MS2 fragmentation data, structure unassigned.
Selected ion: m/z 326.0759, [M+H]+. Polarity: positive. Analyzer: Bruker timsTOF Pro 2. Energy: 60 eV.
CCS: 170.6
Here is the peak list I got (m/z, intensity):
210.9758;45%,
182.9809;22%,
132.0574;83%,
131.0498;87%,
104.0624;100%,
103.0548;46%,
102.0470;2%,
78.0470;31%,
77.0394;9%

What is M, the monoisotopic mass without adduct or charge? 325.0677. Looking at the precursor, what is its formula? C15H21BrNO2+. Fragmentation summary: 210.9758 C9H8BrO+; 182.9809 C8H8Br+; 132.0574 C9H8O+; 131.0498 C9H7O+; 104.0624 C8H8+; 103.0548 C8H7+; 78.0470 C6H6+; 77.0394 C6H5+. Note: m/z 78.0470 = C6H6+. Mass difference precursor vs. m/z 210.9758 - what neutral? C6H13NO. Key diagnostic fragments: 77.0394 = phenyl. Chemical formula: C15H20BrNO2. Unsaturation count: 6. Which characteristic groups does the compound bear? alcohol; secondary amine; benzene ring; aryl bromide. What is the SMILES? OC1CCC(NCc2cc(Br)cc3c2OCC3)CC1.
